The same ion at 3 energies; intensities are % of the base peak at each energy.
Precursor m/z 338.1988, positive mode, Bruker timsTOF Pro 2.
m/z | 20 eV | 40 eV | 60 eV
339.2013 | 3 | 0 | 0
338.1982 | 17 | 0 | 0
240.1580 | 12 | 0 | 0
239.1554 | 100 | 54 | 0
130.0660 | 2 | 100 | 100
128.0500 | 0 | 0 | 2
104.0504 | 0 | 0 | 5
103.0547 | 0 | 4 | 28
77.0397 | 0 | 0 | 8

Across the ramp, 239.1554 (C16H19N2+) is the base peak at the low end and 130.0660 (C9H8N+) at the high end.
{"adduct": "[M+H]+", "fragments": "239.1554 C16H19N2+; 130.0660 C9H8N+; 103.0547 C8H7+", "formula": "C19H23N5O", "smiles": "Cc1cc(CN2CCC(C3CC3)C2c2n[nH]c(=O)n2C)ccc1C#N"}
